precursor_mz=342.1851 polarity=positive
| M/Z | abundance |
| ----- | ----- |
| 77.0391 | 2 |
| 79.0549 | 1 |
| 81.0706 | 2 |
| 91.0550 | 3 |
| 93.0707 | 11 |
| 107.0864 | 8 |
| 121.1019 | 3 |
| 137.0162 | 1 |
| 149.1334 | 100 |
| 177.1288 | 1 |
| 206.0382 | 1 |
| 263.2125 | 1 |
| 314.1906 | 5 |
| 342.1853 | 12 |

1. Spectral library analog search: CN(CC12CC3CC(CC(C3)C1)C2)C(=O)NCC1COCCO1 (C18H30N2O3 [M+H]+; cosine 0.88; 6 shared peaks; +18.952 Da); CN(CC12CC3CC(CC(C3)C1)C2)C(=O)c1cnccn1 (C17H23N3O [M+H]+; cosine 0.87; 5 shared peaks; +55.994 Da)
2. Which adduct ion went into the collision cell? [M+H]+
3. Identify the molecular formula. C16H27N3O3S
4. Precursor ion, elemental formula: C16H28N3O3S+
5. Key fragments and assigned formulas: 314.1906 C15H28N3O2S+; 149.1334 C11H17+; 121.1019 C9H13+; 107.0864 C8H11+; 93.0707 C7H9+
6. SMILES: CC12CC3CC(C1)CC(C(=O)N1CCN(S(N)(=O)=O)CC1)(C3)C2
7. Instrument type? Bruker timsTOF Pro 2
8. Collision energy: stepped 20/40/60 eV
9. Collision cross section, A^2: 179.1
